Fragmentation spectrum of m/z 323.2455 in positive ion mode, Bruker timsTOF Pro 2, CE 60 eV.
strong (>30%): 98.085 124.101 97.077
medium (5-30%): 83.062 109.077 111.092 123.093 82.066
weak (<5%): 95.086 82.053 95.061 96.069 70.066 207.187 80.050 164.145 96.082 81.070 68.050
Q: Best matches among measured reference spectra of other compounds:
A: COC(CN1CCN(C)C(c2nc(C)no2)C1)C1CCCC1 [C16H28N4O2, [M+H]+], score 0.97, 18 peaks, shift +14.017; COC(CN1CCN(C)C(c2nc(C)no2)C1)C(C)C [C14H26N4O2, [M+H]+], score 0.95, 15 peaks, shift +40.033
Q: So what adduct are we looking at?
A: [M+H]+
Q: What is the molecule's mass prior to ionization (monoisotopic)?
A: 322.2369
Q: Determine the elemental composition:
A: C17H30N4O2
Q: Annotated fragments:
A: 124.101 C7H12N2+, 109.077 C6H9N2+, 98.085 C5H10N2+, 97.077 C5H9N2+, 83.062 C4H7N2+
Q: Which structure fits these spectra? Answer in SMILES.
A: C1(C(CN2CCN(C)C(c3nc(C)no3)C2)OC)CCCCC1
Q: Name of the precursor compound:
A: 4-(2-cyclohexyl-2-methoxyethyl)-1-methyl-2-(3-methyl-1,2,4-oxadiazol-5-yl)piperazine
